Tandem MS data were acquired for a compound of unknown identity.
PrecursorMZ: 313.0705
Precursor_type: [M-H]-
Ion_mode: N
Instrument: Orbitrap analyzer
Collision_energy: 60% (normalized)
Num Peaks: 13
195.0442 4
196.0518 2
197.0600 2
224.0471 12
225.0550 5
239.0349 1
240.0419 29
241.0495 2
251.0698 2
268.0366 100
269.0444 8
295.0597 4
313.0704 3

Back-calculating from [M-H]-, 313.0705 + 1.0073 yields a neutral mass of 314.0778 Da.
Tolerance 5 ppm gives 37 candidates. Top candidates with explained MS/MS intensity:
C9H15F5O6 -3.5 ppm, 97%
C17H14O6 -4.0 ppm, 99%
C8H16FN4O6P -4.4 ppm, 99%
Candidate C17H14O6 preferred (-4.0 ppm, RDBE 11); candidates such as C8H16FN4O6P achieve the same coverage only with more heteroatom kinds.
Fragment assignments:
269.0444 C15H9O5-, loss of C2H4O
268.0366 C15H8O5-, loss of C2H5O
240.0419 C14H8O4-, loss of C3H5O2
225.0550 C14H9O3-, loss of C3H4O3
224.0471 C14H8O3-, loss of C3H5O3
The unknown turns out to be 1,3,8-trihydroxy-6-[(2S)-2-hydroxypropyl]anthracene-9,10-dione; its formula is C17H14O6 and its SMILES is C(C)(O)Cc1cc(O)c2c(c1)C(=O)c1cc(O)cc(O)c1C2=O.
Biosynthetic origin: Polyketides > Polycyclic aromatic polyketides > Anthraquinones and anthrones
Has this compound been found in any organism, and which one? Penicillium restrictum, Penicillium oxalicum and 2 more
